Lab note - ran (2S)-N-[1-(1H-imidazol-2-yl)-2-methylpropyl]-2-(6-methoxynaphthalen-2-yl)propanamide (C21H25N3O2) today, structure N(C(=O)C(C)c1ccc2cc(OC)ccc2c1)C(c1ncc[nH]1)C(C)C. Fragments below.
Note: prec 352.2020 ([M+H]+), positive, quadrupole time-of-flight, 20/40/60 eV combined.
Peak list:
81.0451 5
108.0691 12
123.0926 100
140.1192 10
142.0781 4
153.0707 11
154.0780 9
155.0856 5
169.0657 4
170.0736 21
185.0969 52
230.1184 4
352.2030 50
